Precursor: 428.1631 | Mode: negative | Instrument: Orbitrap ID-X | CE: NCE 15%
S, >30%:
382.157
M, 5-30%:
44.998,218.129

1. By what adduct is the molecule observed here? [M+HCOO]-
2. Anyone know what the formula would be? C21H22FN3O3
3. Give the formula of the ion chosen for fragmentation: C22H23FN3O5-
4. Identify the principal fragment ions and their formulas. 382.157 C21H21FN3O3-; 218.129 C12H16N3O-
5. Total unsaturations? 12
6. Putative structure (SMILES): NC(=O)C1CCN(c2ccccc2NC(=O)C2Cc3cc(F)ccc3O2)CC1
